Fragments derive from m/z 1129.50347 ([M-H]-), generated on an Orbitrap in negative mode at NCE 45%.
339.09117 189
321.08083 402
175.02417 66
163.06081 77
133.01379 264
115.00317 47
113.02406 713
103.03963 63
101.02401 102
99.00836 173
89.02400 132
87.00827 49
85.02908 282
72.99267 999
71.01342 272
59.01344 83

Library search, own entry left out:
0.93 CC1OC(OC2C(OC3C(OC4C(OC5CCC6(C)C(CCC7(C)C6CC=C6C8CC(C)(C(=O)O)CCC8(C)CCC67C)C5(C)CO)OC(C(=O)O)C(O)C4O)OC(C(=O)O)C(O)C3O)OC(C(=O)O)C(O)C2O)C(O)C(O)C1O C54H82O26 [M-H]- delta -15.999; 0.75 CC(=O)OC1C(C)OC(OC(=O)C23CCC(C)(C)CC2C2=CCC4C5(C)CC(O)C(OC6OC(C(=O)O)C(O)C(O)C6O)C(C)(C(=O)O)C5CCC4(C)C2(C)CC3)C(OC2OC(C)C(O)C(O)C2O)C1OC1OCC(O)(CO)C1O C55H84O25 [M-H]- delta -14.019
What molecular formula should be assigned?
C54H82O25
Exercise: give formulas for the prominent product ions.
339.09117 C12H19O11-, 321.08083 C12H17O10-, 133.01379 C4H5O5-, 113.02406 C5H5O3-, 99.00836 C4H3O3-, 85.02908 C4H5O2-, 72.99267 C2HO3-, 71.01342 C3H3O2-
Output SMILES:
CC1OC(OC2C(OC3C(OC4C(OC5CCC6(C)C(CCC7(C)C6CC=C6C8CC(C)(C(=O)O)CCC8(C)CCC67C)C5(C)C)OC(C(=O)O)C(O)C4O)OC(C(=O)O)C(O)C3O)OC(C(=O)O)C(O)C2O)C(O)C(O)C1O
